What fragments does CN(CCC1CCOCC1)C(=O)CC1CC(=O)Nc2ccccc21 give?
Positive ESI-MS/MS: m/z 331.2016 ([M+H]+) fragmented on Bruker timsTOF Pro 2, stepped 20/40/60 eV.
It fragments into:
strong (>30%): 128.0502 146.0609
medium (5-30%): 186.1494 331.2020
weak (<5%): 113.0965 144.1389
